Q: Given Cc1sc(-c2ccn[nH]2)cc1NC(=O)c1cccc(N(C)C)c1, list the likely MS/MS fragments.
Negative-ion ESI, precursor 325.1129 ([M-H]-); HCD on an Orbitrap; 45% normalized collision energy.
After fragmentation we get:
> 30 %: 204.0227 [C9H6N3OS-] 307.1013 [C17H15N4S-] 325.1118 [C17H17N4OS-]
5–30 %: 41.9980 [CNO-] 161.0170 [C8H5N2S-] 176.0166 177.0357 274.1212 291.0700 [C16H11N4S-] 291.1247 292.0779 [C16H12N4S-] 306.0936
